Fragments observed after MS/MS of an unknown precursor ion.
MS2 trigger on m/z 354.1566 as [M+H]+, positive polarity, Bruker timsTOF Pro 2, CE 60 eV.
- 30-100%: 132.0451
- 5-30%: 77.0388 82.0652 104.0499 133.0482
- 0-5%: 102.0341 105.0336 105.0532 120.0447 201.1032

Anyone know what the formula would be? C18H19N5O3. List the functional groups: amide, tertiary amine, benzene ring, pyrrolidine. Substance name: 5-{1-[(1,3-benzoxazol-2-yl)methyl]pyrrolidin-2-yl}-N-cyclopropyl-1,2,4-oxadiazole-3-carboxamide. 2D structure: O=C(NC1CC1)c1noc(C2CCCN2Cc2nc3ccccc3o2)n1.
